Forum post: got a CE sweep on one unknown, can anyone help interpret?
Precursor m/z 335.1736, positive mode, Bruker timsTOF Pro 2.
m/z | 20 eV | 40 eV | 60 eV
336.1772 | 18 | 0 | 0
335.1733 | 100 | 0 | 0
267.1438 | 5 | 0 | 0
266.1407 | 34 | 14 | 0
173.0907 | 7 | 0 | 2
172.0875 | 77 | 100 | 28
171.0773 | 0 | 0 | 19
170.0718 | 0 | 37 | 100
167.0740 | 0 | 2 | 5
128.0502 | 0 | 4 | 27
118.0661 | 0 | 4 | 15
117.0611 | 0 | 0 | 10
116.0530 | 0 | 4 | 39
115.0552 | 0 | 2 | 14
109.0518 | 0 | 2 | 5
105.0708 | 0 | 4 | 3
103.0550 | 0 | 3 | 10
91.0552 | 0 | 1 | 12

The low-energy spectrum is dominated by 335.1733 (C17H19N8+), the high-energy spectrum by 170.0718 (C10H8N3+).
{"adduct": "[M+H]+", "fragments": "266.1407 C15H16N5+; 172.0875 C10H10N3+; 170.0718 C10H8N3+; 118.0661 C8H8N+; 103.0550 C8H7+; 91.0552 C7H7+", "formula": "C17H18N8", "smiles": "Cc1nc2ncnn2c(NCc2ccccc2Cn2cncn2)c1C"}
